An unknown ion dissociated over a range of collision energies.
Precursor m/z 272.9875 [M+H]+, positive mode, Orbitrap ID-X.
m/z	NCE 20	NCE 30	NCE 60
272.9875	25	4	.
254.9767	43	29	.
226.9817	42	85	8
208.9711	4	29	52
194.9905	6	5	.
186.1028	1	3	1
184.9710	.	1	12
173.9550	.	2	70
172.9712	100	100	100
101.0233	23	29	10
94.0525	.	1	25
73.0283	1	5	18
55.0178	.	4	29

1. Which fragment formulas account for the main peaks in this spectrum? 254.9767 C9H8BrN2O2+; 226.9817 C8H8BrN2O+; 208.9711 C8H6BrN2+; 184.9710 C6H6BrN2+; 172.9712 C5H6BrN2+; 101.0233 C4H5O3+; 94.0525 C5H6N2+; 73.0283 C3H5O2+
2. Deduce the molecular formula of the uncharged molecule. C9H9BrN2O3
3. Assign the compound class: Organic nitrogen compounds > Organonitrogen compounds > N-arylamides
4. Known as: Bikinin
5. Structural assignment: O=C(O)CCC(=O)Nc1ccc(Br)cn1
